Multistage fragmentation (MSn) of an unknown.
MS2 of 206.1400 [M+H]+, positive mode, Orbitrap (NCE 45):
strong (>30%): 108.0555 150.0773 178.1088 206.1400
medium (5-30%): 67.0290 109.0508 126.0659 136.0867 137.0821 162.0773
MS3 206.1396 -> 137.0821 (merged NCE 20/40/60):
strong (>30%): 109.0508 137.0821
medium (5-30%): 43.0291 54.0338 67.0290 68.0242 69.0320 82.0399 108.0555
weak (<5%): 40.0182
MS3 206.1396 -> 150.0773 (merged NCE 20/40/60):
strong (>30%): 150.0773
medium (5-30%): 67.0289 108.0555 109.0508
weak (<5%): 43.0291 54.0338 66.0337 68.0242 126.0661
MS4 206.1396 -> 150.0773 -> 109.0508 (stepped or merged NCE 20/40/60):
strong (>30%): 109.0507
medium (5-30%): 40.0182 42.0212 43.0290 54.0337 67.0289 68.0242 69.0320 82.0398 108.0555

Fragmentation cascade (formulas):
C10H16N5+ -(C4H8)-> C6H8N5+ -(C2H3N)-> C4H5N4+
Candidate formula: C10H15N5. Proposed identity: trapidil. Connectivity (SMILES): CCN(CC)c1cc(C)nc2ncnn12.
